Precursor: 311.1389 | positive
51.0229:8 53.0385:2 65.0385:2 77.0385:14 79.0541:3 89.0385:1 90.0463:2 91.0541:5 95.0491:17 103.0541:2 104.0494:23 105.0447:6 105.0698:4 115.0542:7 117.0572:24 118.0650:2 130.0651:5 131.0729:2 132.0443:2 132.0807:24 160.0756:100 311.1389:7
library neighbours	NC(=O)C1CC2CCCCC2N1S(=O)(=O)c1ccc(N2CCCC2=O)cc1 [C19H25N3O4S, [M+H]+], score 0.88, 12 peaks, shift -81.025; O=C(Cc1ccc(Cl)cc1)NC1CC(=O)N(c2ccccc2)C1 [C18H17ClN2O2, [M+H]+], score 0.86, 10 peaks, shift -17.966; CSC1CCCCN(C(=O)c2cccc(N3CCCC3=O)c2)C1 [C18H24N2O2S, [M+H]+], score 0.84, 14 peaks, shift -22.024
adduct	[M+H]+
formula	C18H18N2O3
fragments	160.0756 C10H10NO+, 132.0807 C9H10N+, 117.0572 C8H7N+, 104.0494 C7H6N+, 95.0491 C6H7O+
diagnostic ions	77.0385 = phenyl
smiles	O=C(COc1ccccc1)NC1CC(=O)N(c2ccccc2)C1
instrument	Orbitrap ID-X, MSn scans merged into one pseudo-MS2
collision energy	merged NCE 20/30/40/60
